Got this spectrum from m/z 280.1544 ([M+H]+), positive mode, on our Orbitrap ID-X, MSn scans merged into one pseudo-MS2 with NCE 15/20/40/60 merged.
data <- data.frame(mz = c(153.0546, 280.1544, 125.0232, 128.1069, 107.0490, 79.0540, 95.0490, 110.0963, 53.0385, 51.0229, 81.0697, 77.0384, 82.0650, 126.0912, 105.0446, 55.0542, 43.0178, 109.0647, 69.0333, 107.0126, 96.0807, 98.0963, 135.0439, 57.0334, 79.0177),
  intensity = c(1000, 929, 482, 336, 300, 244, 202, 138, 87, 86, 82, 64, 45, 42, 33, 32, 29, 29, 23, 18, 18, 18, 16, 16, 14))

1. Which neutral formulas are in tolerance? C15H21NO4 (+0.2 ppm), C12H22FNO5 (-3.9 ppm), C16H17N5 (-4.6 ppm); 8 CHNOPSFCl formulas within 5 ppm
2. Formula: C15H21NO4
3. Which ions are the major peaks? 153.0546 C8H9O3+, 128.1069 C7H14NO+, 125.0232 C6H5O3+, 107.0490 C7H7O+, 79.0540 C6H7+
4. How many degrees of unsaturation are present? 6
5. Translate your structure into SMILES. C1CC2OCCC2N(Cc2cc(C(=O)O)oc2CC)C1
6. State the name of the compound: rac-4-{[(3aR,7aR)-octahydrofuro[3,2-b]pyridin-4-yl]methyl}-5-ethylfuran-2-carboxylic acid
